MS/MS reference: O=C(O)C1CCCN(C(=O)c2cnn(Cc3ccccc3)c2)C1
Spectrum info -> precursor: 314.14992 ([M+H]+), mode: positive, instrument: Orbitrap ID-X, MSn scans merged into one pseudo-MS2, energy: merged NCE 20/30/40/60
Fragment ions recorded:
S above 30% of base peak:
91.05406 [C7H7+]	185.07099 [C11H9N2O+]
M 5-30%:
65.03855 [C5H5+]	112.07560 [C6H10NO+]	314.15043 [C17H20N3O3+]
W below 5%:
63.02291 [C5H3+]	84.08064 [C5H10N+]	296.13979 [C17H18N3O2+]
